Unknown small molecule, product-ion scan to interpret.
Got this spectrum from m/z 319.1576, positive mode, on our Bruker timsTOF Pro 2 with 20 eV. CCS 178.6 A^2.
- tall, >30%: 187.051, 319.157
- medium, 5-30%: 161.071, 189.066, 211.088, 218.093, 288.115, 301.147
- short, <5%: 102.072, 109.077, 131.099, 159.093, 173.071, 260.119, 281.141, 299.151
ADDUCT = [M+H]+
NEUTRAL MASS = 318.1492
PRECURSOR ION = C16H20FN4O2+
FRAGMENTS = 301.147 C16H18FN4O+, 288.115 C15H15FN3O2+, 218.093 C11H12N3O2+, 189.066 C10H9N2O2+, 187.051 C10H7N2O2+, 161.071 C9H9N2O+
NEUTRAL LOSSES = H2O (water) to 301.147, CH5N (methylamine) to 288.115
FORMULA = C16H19FN4O2
RDBE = 9
GROUPS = amide, secondary amine, pyridine, pyrrolidine, pyrimidine
SMILES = CNCC1CC(F)CN1C(=O)c1cnc2ccc(C)cn2c1=O
